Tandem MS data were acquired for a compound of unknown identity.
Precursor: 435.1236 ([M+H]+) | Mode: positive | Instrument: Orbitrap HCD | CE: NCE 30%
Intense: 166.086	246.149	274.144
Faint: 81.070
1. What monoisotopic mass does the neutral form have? 434.1164
2. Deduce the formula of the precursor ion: C22H25Cl2N2O3+
3. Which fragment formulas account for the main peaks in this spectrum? 274.144 C16H20NO3+, 246.149 C15H20NO2+, 166.086 C9H12NO2+
4. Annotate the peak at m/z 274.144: C16H20NO3+
5. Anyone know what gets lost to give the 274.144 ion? C6H5Cl2N
6. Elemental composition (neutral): C22H24Cl2N2O3
7. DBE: 11
8. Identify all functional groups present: amide; imide; benzene ring; aryl chloride
9. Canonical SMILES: O=C(Nc1ccc(Cl)c(Cl)c1)C1CCC(N2C(=O)C3C4CCC(C4)C3C2=O)CC1
10. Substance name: N-(3,4-dichlorophenyl)-4-(1,3-dioxooctahydro-2H-4,7-methanoisoindol-2-yl)cyclohexanecarboxamide
